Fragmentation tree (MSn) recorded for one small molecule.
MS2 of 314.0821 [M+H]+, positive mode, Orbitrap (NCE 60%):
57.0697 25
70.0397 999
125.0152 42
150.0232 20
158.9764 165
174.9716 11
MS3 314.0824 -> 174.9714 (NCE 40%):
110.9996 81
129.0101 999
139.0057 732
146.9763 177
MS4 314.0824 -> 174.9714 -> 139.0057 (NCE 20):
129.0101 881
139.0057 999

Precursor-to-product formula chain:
C14H18Cl2N3O+ -(C7H13N3)-> C7H5Cl2O+
FORMULA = C14H17Cl2N3O
CLASS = Benzenoids > Benzene and substituted derivatives > Halobenzenes
SMILES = CCCCC(O)(Cn1cncn1)c1ccc(Cl)cc1Cl
NAME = Hexaconazole
